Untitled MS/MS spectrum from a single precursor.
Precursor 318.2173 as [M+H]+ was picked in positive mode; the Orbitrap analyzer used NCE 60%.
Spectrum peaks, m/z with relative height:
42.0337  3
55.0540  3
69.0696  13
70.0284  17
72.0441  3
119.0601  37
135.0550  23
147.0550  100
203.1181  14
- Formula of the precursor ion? C18H28N3O2+
- Elemental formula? C18H27N3O2
- Functional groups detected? aniline nitrogen; urea; benzene ring; piperidine
- Enter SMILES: N(C(=O)N1CCOCC(C)C1)c1ccccc1N1CCCCC1
